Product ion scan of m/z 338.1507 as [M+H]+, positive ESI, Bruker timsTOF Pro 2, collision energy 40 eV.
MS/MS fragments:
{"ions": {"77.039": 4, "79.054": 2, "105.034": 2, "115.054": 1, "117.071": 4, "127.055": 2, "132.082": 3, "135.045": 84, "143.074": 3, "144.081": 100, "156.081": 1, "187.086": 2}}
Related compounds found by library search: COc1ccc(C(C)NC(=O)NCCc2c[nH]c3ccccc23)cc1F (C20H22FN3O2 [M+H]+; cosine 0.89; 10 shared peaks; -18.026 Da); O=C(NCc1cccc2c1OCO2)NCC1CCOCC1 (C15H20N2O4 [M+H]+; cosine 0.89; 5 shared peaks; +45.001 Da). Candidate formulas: C19H19N3O3 (+2.3 ppm), C11H20F5N3O3 (+2.8 ppm), C9H20FN9O2S (-3.1 ppm), C18H24ClNO3 (-3.1 ppm), C16H23N3O3S (-7.7 ppm); 49 CHNOPSFCl formulas within 10 ppm. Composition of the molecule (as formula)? C19H19N3O3. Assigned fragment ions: 144.081 C10H10N+; 135.045 C8H7O2+; 77.039 C6H5+. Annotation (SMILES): O=C(NCCc1c[nH]c2ccccc12)NCc1ccc2c(c1)OCO2.
